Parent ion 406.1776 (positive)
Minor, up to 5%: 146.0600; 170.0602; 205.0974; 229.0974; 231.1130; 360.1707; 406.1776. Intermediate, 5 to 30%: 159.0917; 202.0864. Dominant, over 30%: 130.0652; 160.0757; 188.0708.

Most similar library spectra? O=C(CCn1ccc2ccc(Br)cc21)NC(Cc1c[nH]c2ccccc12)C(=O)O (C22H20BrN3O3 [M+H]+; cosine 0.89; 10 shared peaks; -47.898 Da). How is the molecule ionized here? [M+H]+. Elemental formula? C23H23N3O4. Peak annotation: 231.1130 C13H15N2O2+, 229.0974 C13H13N2O2+, 205.0974 C11H13N2O2+, 202.0864 C12H12NO2+, 188.0708 C11H10NO2+, 160.0757 C10H10NO+, 159.0917 C10H11N2+, 130.0652 C9H8N+. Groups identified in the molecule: carboxylic acid, amide, methoxy, benzene ring, indole. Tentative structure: COc1ccc2c(ccn2CCC(=O)NC(Cc2c[nH]c3ccccc23)C(=O)O)c1. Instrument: Orbitrap ID-X. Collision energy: NCE 30%.
